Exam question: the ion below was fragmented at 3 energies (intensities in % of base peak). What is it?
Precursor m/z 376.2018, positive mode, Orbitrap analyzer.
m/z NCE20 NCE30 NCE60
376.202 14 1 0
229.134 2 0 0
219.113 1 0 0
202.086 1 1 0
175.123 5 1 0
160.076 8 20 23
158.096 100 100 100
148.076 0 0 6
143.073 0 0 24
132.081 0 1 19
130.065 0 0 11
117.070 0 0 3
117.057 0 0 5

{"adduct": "[M+H]+", "fragments": "160.076 C10H10NO+; 158.096 C11H12N+; 143.073 C10H9N+; 132.081 C9H10N+; 130.065 C9H8N+", "formula": "C23H25N3O2", "smiles": "c12ccccc1c(CCNC(=O)CCn1ccc3cccc(OC)c31)cn2C"}
